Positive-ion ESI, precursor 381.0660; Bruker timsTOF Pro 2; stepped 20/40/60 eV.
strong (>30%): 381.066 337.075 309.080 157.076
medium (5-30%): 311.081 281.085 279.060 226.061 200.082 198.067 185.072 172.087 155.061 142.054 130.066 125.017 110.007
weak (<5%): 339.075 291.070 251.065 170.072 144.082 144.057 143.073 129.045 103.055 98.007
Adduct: [M+H]+
Candidate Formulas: C19H18Cl2O4 (+1.3 ppm), C18H12N4O4S (+2.1 ppm), C11H12F3N6O4P (-5.9 ppm), C11H21FO9S2 (-6.3 ppm); 191 CHNOPSFCl formulas within 10 ppm
Formula: C18H12N4O4S
Neutral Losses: CO2 (carbon dioxide) to 337.075
Smiles: c12ccccc1-c1nc(=O)c(-c3cccs3)nn1C1(C(=O)O)CCC(=O)N21
